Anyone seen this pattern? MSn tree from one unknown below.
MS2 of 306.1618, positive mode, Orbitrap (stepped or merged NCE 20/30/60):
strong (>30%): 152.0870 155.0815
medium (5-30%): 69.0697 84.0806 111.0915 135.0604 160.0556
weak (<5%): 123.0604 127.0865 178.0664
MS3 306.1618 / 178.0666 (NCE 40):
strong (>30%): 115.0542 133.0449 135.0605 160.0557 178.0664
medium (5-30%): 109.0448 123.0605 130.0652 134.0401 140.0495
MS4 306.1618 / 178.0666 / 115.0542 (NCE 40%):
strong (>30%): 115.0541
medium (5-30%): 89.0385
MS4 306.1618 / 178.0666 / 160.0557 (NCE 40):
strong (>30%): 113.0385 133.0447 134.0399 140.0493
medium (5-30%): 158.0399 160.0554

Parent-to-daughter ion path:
C16H21FN3O2+, minus C6H12N2O gives C10H9FNO+, minus CH2FNO gives C9H7+
C16H21FN3O2+, minus C6H12N2O gives C10H9FNO+, minus H2O gives C10H7FN+
adduct: [M+H]+
formula: C16H20FN3O2
smiles: O=C1NCCCCC1NC(=O)N1CCc2c(F)cccc2C1
